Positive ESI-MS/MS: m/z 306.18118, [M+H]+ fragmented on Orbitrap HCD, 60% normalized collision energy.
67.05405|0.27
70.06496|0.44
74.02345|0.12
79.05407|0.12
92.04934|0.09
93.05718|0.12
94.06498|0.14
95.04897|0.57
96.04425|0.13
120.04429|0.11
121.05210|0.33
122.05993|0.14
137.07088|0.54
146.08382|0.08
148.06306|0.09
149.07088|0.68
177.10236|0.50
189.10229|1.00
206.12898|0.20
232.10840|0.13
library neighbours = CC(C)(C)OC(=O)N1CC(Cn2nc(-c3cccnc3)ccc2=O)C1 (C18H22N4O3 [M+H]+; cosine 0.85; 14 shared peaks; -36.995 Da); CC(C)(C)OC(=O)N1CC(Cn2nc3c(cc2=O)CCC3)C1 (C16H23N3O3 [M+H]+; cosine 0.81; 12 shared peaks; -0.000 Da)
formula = C16H23N3O3
fragments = 189.10229 C11H13N2O+, 177.10236 C10H13N2O+, 149.07088 C8H9N2O+, 137.07088 C7H9N2O+, 70.06496 C4H8N+
smiles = CC(C)(C)OC(=O)N1CC(Cn2nc(C3CC3)ccc2=O)C1
